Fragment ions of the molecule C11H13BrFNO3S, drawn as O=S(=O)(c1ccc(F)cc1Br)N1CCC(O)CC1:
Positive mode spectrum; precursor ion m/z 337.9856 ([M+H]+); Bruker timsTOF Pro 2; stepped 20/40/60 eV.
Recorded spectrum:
72.046 -- 4 <C3H6NO+>,
83.050 -- 5 <C5H7O+>,
94.021 -- 16 <C6H3F+>,
100.077 -- 14 <C5H10NO+>,
110.925 -- 4,
172.940 -- 100 <C6H3BrF+>,
188.935 -- 30,
200.946 -- 13,
236.903 -- 44 <C6H3BrFO2S+>,
265.929 -- 81 <C7H6BrFNO2S+>,
266.926 -- 3,
319.975 -- 81 <C11H12BrFNO2S+>,
337.986 -- 67 <C11H14BrFNO3S+>
